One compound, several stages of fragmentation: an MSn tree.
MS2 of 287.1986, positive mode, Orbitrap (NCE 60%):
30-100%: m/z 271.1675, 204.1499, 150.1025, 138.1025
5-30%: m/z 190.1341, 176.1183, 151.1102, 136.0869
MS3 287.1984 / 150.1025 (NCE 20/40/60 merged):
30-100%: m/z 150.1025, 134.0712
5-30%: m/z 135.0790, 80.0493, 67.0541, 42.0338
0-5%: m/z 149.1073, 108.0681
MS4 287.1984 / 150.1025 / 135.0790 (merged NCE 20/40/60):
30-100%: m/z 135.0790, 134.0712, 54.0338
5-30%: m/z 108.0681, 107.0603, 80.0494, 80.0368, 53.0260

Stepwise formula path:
C15H23N6+, minus C7H11N3 gives C8H12N3+, minus CH3 gives C7H9N3+
Q: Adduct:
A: [M+H]+
Q: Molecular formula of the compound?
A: C15H22N6
Q: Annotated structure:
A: Cc1nc(C2CCCN(c3cc(C(C)C)ncn3)C2)n[nH]1
